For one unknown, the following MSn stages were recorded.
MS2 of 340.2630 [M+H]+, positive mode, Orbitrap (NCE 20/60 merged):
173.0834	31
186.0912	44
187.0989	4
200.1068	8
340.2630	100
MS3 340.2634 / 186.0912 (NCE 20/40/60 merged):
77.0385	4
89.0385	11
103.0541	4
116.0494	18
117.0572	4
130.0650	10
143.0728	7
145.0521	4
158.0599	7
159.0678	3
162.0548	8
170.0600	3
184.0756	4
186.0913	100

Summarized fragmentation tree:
C23H34NO+, minus C11H22 gives C12H12NO+
1. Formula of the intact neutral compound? C23H33NO
2. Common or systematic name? Evocarpine
3. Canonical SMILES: O=c1cc(CCCCCCCC=CCCCC)n(C)c2ccccc12
